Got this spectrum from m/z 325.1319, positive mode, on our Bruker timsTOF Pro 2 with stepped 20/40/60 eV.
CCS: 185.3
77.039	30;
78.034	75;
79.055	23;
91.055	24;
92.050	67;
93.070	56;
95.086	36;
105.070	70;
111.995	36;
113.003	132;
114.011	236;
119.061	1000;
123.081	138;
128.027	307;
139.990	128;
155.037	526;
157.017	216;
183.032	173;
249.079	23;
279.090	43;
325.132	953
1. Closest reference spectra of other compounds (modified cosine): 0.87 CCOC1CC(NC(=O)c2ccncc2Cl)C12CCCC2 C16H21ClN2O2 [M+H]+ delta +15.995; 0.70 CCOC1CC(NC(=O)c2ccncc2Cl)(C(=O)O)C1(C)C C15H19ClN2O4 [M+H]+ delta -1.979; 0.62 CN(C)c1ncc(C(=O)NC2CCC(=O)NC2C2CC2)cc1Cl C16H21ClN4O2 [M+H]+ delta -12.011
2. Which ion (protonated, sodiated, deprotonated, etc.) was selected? [M+H]+
3. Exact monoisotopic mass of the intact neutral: 324.1241
4. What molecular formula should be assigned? C16H21ClN2O3
5. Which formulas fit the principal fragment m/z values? 183.032 C8H8ClN2O+, 157.017 C6H6ClN2O+, 155.037 C7H8ClN2+, 139.990 C6H3ClNO+, 123.081 C8H11O+, 119.061 C7H7N2+, 114.011 C5H5ClN+, 78.034 C5H4N+
6. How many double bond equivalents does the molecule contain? 7
7. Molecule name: 3-chloro-N-[(1R,3R)-3-ethoxy-7-oxaspiro[3.5]nonan-1-yl]pyridine-4-carboxamide
8. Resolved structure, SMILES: CCOC1CC(NC(=O)c2ccncc2Cl)C12CCOCC2
